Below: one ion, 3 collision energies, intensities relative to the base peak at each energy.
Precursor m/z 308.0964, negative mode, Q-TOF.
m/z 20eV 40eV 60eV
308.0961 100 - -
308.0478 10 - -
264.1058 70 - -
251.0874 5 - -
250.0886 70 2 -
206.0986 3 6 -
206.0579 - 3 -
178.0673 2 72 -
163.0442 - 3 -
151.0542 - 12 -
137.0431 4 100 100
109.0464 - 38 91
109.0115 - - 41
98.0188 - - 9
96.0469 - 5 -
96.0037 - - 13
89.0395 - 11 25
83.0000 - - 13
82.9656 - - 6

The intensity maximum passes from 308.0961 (C15H18NO4S-) at low energy to 137.0431 (C8H9S-) at high energy.
Q: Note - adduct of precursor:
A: [M-H]-
Q: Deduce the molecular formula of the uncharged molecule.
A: C15H19NO4S
Q: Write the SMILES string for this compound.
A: O=C(O)CC1COCCN1C(=O)c1csc2c1CCCC2
